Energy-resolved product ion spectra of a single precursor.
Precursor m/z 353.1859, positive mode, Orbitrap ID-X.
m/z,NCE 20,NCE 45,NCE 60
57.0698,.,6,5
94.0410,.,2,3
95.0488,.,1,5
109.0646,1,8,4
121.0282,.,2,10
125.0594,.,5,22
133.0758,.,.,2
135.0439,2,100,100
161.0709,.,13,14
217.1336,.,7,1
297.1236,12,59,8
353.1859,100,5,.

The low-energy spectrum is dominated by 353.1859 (C21H25N2O3+), the high-energy spectrum by 135.0439 (C8H7O2+).
{"adduct": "[M+H]+", "formula": "C21H24N2O3", "smiles": "COc1cccc(C(=O)Nc2ccc3c(c2)CCC(=O)N3CC(C)C)c1"}
